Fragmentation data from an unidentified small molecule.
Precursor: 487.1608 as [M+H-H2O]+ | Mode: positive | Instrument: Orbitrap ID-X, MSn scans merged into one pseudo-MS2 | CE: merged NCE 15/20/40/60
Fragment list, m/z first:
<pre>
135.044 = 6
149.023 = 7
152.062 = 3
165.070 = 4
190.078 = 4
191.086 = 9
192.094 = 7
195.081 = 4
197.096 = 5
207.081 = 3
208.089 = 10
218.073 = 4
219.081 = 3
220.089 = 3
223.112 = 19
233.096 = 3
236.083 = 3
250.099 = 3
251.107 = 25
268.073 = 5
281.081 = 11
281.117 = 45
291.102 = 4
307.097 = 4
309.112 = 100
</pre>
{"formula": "C25H28O11", "smiles": "COc1cc(C(O)CCOC2OC(CO)C(O)C(O)C2O)cc2cc(-c3ccc4c(c3)OCO4)oc12", "reported_from": "Styrax obassis"}
